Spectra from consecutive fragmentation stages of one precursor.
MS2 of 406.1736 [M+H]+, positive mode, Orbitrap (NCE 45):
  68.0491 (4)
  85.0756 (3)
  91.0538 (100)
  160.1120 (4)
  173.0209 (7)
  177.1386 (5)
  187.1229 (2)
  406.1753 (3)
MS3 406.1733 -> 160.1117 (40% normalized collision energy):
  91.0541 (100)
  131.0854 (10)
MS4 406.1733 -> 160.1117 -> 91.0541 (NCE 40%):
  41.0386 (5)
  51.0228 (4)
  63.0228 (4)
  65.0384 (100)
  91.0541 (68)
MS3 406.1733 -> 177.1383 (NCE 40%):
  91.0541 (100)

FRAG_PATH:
C21H23F3N3O2+ -(C10H9F3N2O2)-> C11H14N+ -(C4H7N)-> C7H7+
C21H23F3N3O2+ -(C10H6F3NO2)-> C11H17N2+
Q: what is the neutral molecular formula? C21H22F3N3O2. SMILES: c1(CN2CCC(NC(=O)CNC(=O)c3cccc(C(F)(F)F)c3)C2)ccccc1.
